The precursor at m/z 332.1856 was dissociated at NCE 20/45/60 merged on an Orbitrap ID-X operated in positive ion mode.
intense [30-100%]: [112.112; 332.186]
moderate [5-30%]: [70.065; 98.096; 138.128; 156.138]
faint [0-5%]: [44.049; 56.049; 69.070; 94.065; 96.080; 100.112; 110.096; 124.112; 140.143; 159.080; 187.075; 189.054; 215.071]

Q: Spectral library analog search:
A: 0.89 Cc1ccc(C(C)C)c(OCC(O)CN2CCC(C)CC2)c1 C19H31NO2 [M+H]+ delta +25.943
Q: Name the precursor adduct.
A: [M+H]+
Q: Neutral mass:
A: 331.1784
Q: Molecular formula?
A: C19H25NO4
Q: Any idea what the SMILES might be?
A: N1(CC(O)COc2ccc3c(C)cc(=O)oc3c2)CCC(C)CC1
